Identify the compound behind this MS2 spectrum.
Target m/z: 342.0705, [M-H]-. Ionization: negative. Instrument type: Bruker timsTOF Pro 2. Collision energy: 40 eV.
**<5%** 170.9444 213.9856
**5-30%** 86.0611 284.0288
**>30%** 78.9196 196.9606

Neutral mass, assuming [M-H]-: 342.0705 + 1.0073 = 343.0778 Da.
The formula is C15H22BrNO3 (-1.5 ppm, RDBE 5).
Fragment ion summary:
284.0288 C12H15BrNO2-, loss of C3H6O
196.9606 C8H6BrO-, loss of C7H15NO2
170.9444 C6H4BrO-, loss of C9H17NO2
86.0611 C4H8NO-, loss of C11H13BrO2
78.9196 Br-, loss of C15H21NO3; bromide
Proposed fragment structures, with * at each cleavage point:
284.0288 *Oc1cc(Br)ccc1C(C)NC(=O)C(C)C
170.9444 *Oc1cc(Br)ccc1*
86.0611 *NC(=O)C(C)C
Annotation: CC(C)C(=O)NC(C)c1ccc(Br)cc1OCCCO, C15H22BrNO3
